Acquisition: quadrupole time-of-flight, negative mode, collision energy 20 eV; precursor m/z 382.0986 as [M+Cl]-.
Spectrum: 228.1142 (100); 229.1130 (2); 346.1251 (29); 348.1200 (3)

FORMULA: C17H21N3O3S
FRAGMENTS: 346.1251 C17H20N3O3S-; 228.1142 C13H14N3O-
GROUPS: amide; sulfone; benzene ring; pyrazole
SMILES: Cc1cc(NC(=O)CCc2ccccc2)n(C2CCS(=O)(=O)C2)n1
